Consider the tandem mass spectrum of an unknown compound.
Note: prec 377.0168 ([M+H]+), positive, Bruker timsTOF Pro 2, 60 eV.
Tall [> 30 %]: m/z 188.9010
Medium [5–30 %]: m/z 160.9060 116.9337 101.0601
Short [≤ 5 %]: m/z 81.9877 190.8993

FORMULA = C13H17BrN2O4S
SMILES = COC(=O)CCCNC(=O)C(C)NC(=O)c1ccc(Br)s1
